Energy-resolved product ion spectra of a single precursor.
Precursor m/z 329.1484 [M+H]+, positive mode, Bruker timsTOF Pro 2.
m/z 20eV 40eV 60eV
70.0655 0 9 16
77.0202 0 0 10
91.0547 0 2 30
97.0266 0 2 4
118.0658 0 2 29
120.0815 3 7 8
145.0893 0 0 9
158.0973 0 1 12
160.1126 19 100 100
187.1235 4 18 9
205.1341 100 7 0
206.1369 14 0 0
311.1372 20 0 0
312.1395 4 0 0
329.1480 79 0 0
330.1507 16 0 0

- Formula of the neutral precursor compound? C16H19F3N2O2
- Which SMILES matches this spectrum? Cc1ccc(N2CCCC(NC(=O)CCC(F)(F)F)C2=O)cc1
